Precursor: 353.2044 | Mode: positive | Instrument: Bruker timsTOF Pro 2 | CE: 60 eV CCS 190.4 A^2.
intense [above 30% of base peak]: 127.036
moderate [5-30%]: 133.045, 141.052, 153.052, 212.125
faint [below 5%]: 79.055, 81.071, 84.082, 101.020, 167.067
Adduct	[M+H]+
Diagnostic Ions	84.082 = tetrahydropyridinium (piperidine type)
Formula	C19H26F2N2O2
Groups	alcohol; urea; benzene ring; piperidine; aryl fluoride
Smiles	C1(Cc2c(F)cccc2F)CCN(C(=O)NC2CCC(O)CC2)CC1
